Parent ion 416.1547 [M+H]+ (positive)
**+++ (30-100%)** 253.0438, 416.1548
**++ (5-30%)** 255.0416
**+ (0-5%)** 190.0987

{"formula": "C23H21N5OS", "precursor_ion": "C23H22N5OS+", "fragments": "253.0438 C14H9N2OS+", "rdbe": "16", "smiles": "O=C(c1cn(-c2ccccc2)nc1-c1cccs1)N1CCN(c2ccccn2)CC1", "instrument": "Bruker timsTOF Pro 2", "collision_energy": "20 eV", "ccs": "198.8"}
